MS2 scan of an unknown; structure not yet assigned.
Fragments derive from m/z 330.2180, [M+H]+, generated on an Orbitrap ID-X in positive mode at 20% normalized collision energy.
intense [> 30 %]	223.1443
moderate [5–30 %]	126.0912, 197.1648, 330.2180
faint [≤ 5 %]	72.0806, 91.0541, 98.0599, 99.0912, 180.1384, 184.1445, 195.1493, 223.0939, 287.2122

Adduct [M+H]+ -> M = 330.2180 - 1.0073 = 329.2107 Da
Candidates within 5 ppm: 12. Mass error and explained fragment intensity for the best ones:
C19H27N3O2 +1.2 ppm, 99%
C16H28FN3O3 -2.3 ppm, 98%
C9H25F2N9O2 +2.4 ppm, 77%
Best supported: C19H27N3O2, mass error +1.2 ppm, RDBE 8.
The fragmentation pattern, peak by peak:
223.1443 C12H19N2O2+, loss of C7H9N
197.1648 C11H21N2O+, loss of C8H7NO
126.0912 C7H12NO+, loss of C12H16N2O
72.0806 C4H10N+, loss of C15H18N2O2
Pieces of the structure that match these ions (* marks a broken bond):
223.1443 *C(=O)N1CCC(CC(=O)N2CCCC2)CC1
197.1648 *N1CCC(CC(=O)N2CCCC2)CC1
72.0806 *N1CCCC1
Formula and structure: C19H27N3O2; O=C(CC1CCN(C(=O)NCc2ccccc2)CC1)N1CCCC1
